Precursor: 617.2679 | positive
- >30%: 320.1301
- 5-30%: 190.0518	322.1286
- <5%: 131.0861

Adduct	[2M+Na]+
Neutral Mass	297.1399
Formula	C15H23NO3S
Fragments	320.1301 C15H23NNaO3S+, 190.0518 C5H13NNaO3S+
Rdbe	5
Smiles	CCC(CS(=O)(=O)NC1CCCc2ccccc21)OC
Instrument	Bruker timsTOF Pro 2
Collision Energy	stepped 20/40/60 eV
Ccs	246.4
